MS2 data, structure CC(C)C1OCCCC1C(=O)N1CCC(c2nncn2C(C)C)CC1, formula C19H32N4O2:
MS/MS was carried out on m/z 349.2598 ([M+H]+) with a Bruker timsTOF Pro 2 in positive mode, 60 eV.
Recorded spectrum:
> 82.0402 41 = C3H4N3+
> 82.0656 233 = C5H8N+
> 96.0564 68 = C4H6N3+
> 108.0563 198 = C5H6N3+
> 109.0763 54 = C6H9N2+
> 109.1018 111 = C8H13+
> 110.0721 165 = C5H8N3+
> 120.0565 37 = C6H6N3+
> 121.0629 47 = C8H9O+
> 124.0875 86 = C6H10N3+
> 134.0732 39 = C7H8N3+
> 136.0875 518 = C7H10N3+
> 151.0986 826 = C7H11N4+
> 153.1145 1000 = C7H13N4+
> 179.0930 42 = C8H11N4O+
> 195.1607 65 = C10H19N4+
